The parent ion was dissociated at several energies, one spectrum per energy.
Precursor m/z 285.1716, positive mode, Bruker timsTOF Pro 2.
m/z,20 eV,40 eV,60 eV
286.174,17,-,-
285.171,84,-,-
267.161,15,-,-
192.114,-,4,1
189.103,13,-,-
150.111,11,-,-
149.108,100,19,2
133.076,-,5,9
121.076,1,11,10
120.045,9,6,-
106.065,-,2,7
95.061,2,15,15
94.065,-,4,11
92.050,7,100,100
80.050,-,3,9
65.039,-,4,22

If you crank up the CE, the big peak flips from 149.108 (C9H13N2+) to 92.050 (C6H6N+).
Adduct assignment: [M+H]+. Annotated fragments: 267.161 C16H19N4+, 189.103 C11H13N2O+, 149.108 C9H13N2+, 121.076 C7H9N2+, 95.061 C5H7N2+, 94.065 C6H8N+, 92.050 C6H6N+, 65.039 C5H5+. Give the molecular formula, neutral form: C16H20N4O. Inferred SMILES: c1(C(=O)N2CCCCC2c2ccnn2C)cccc(C)n1.
